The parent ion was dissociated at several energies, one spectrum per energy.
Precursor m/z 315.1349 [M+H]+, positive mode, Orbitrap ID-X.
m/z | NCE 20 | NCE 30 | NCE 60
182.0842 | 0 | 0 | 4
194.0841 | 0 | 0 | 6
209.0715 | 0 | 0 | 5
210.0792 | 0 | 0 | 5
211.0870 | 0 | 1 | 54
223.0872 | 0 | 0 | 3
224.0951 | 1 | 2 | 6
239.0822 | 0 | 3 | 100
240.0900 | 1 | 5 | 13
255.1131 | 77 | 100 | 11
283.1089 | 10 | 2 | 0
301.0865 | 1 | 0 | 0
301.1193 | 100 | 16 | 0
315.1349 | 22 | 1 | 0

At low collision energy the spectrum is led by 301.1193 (C16H17N2O4+); at high energy, 239.0822 (C14H11N2O2+) takes over.
Exercise: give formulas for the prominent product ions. 301.1193 C16H17N2O4+; 255.1131 C15H15N2O2+; 240.0900 C14H12N2O2+; 239.0822 C14H11N2O2+; 211.0870 C13H11N2O+. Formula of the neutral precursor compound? C17H18N2O4. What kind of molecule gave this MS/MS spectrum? Pyridoindoles. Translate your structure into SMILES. CCc1c(C(=O)OC)ncc2[nH]c3cc(OC)c(OC)cc3c12. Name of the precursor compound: DMCM.
